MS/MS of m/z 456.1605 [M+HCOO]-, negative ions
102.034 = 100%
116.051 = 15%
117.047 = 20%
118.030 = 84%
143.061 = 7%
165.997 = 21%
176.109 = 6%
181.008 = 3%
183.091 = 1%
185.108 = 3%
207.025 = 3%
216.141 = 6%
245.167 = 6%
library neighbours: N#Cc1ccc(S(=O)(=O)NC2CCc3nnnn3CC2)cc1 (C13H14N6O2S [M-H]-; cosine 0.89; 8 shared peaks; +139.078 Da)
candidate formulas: C15H30F4NO3PS (+0.7 ppm), C22H25N3O3S (+1.5 ppm), C15H22FN9O2S (+5.3 ppm), C22H22FN3O4 (+7.0 ppm); 124 CHNOPSFCl formulas within 10 ppm
formula: C22H25N3O3S
fragments: 176.109 C11H14NO-, 165.997 C7H4NO2S-, 102.034 C7H4N-
rdbe: 12
smiles: N#Cc1ccc(S(=O)(=O)N2CCC(C(=O)NCCCc3ccccc3)CC2)cc1
instrument: Bruker timsTOF Pro 2
collision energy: 60 eV
ccs: 206.8
